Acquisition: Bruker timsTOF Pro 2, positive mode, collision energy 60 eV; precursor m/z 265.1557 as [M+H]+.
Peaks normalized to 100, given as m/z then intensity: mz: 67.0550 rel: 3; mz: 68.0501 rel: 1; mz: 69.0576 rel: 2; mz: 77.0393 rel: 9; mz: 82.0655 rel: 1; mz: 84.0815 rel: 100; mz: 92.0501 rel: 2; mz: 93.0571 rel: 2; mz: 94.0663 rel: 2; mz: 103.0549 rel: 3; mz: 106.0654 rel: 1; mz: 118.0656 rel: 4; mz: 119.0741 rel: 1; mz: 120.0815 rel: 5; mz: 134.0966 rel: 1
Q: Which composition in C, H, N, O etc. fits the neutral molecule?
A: C14H20N2O3
Q: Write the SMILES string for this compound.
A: CCC(NC(C)C(=O)Nc1ccccc1)C(=O)OC
